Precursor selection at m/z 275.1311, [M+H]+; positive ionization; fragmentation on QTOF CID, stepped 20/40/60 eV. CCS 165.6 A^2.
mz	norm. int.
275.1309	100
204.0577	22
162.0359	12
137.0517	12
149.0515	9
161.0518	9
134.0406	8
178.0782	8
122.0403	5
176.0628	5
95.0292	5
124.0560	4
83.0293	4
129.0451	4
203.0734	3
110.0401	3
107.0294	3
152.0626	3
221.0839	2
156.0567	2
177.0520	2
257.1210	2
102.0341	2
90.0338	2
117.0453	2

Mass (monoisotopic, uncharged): 274.1230
Main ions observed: 204.0577 C10H7FN3O+, 178.0782 C9H9FN3+, 176.0628 C9H7FN3+, 161.0518 C9H6FN2+, 95.0292 C6H4F+
Predicted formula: C14H15FN4O
Number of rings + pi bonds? 9
Substructure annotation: amide; aniline nitrogen; benzene ring; pyrazole; aryl fluoride
In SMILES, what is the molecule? Nc1c(C(=O)NCC2CC2)cnn1-c1ccccc1F
Can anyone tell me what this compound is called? 5-amino-N-(cyclopropylmethyl)-1-(2-fluorophenyl)-1H-pyrazole-4-carboxamide
